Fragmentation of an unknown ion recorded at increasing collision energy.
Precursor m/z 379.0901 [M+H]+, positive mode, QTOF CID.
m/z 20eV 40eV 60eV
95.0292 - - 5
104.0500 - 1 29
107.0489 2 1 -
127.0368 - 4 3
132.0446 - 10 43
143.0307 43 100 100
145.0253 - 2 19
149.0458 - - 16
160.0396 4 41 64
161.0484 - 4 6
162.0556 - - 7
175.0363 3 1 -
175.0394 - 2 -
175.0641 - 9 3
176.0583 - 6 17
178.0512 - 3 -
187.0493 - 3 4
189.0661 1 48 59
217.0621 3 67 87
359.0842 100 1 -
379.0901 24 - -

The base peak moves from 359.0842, C18H13F2N2O4+, at the lowest energy to 143.0307, C7H5F2O+, at the highest.
1. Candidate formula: C18H13F3N2O4
2. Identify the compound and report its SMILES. c1c(NC(=O)COc2ccc(C(F)(F)F)cc2)ccc2c1C(=O)N(C)C2=O
3. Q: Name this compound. N-(2-methyl-1,3-dioxo-2,3-dihydro-1H-isoindol-5-yl)-2-[4-(trifluoromethyl)phenoxy]acetamide
